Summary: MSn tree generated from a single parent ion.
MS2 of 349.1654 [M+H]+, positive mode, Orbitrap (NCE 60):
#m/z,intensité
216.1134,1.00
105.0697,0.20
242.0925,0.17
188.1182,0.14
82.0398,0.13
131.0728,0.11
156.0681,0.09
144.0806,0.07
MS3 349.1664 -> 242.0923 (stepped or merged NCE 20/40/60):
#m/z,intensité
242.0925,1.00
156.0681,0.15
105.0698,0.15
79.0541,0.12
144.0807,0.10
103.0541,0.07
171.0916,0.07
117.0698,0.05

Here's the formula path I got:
C20H21N4O2+ -(C7H9N)-> C13H12N3O2+
1. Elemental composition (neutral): C20H20N4O2
2. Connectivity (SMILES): Cc1cccc(NC(=O)Nc2nccn(-c3cc(C)cc(C)c3)c2=O)c1
